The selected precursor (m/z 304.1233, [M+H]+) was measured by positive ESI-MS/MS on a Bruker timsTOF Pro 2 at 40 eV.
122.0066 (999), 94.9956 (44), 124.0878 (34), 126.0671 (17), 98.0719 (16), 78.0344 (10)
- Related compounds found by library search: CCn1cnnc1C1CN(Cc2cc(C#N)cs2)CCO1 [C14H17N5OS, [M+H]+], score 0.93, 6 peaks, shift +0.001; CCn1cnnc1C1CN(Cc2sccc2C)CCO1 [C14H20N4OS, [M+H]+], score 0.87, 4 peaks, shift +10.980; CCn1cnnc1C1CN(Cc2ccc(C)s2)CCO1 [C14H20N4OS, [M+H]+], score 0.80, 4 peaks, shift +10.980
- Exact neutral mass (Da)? 303.1154
- Provide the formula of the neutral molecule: C14H17N5OS
- Can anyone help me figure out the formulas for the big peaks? 124.0878 C6H10N3+, 122.0066 C6H4NS+, 94.9956 C5H3S+
- Sum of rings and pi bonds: 9
- Elucidated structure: CCn1cnnc1C1CN(Cc2ccc(C#N)s2)CCO1
